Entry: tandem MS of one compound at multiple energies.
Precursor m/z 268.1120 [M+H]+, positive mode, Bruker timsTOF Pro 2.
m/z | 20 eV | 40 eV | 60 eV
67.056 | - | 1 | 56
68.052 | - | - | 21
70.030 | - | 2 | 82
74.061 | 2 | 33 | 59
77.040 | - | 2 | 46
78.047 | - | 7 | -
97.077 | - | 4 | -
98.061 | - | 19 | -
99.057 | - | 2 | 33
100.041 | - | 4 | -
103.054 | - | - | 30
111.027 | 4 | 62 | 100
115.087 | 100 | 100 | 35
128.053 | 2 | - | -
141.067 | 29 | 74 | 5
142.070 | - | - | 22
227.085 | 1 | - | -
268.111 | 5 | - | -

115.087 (C5H11N2O+) dominates at low energy and 111.027 (C6H7S+) at high energy.
{"fragments": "141.067 C6H9N2O2+, 115.087 C5H11N2O+, 111.027 C6H7S+, 99.057 C4H7N2O+, 98.061 C5H8NO+, 74.061 C3H8NO+, 70.030 C3H4NO+", "formula": "C12H17N3O2S", "smiles": "CC(=O)NC1CN(C(=O)NCCc2ccsc2)C1"}
